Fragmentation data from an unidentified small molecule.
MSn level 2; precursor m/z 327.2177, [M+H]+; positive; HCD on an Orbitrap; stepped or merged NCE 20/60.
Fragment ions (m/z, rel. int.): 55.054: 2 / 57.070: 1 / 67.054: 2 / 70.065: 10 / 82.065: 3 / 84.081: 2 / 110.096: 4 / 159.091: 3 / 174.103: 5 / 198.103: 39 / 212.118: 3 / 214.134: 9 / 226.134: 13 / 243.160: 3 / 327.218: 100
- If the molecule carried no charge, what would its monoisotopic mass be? 326.2107
- Formula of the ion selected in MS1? C19H27N4O+
- Any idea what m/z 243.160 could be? C14H19N4+
- Which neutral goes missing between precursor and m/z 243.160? C5H8O
- Diagnostic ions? 70.065 = pyrrolinium (proline/pyrrolidine immonium)
- So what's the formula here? C19H26N4O
- What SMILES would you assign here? Cc1cc(C)c2ccc(NC3CCN(C4CCOCC4)C3)nc2n1
- Name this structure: 5,7-dimethyl-N-[1-(oxan-4-yl)pyrrolidin-3-yl]-1,8-naphthyridin-2-amine
